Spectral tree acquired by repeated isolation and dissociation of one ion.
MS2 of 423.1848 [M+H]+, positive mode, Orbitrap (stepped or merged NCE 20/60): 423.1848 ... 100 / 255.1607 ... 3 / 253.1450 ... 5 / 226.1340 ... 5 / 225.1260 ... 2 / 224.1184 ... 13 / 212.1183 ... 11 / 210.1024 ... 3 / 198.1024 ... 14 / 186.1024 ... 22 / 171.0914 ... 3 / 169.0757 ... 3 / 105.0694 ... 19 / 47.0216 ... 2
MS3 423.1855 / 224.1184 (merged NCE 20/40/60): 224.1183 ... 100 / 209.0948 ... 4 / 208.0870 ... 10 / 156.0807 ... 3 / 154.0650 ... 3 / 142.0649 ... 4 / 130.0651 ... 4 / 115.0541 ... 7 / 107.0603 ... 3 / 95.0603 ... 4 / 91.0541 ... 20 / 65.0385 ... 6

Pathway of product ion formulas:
C23H27N4O2S+, minus C9H13NO2S gives C14H14N3+
Question: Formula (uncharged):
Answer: C23H26N4O2S
Question: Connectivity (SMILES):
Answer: Cc1ccccc1-c1ccc(N2CCN(S(=O)(=O)CCc3ccccc3)CC2)nn1
